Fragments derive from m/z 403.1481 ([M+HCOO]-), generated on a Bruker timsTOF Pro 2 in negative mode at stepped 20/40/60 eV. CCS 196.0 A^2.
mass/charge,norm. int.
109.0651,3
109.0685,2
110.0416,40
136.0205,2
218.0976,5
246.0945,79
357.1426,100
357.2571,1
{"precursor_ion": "C21H21F2N2O4-", "fragments": "357.1426 C20H19F2N2O2-, 110.0416 C6H5FN-", "formula": "C20H20F2N2O2", "rdbe": "11", "groups": "amide, benzene ring, aryl fluoride", "name": "N1,N4-bis(4-fluorophenyl)cyclohexane-1,4-dicarboxamide", "smiles": "O=C(Nc1ccc(F)cc1)C1CCC(C(=O)Nc2ccc(F)cc2)CC1"}
